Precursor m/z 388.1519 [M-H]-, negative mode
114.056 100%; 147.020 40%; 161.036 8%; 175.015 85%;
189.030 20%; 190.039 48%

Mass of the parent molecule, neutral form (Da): 389.1587
Identify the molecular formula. C19H23N3O6
Best-matching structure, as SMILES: COc1cc2ncn(CCCC(=O)N3CCCC3C(=O)O)c(=O)c2cc1OC
Instrument: Bruker timsTOF Pro 2
Collision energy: 60 eV
Collision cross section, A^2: 199.9
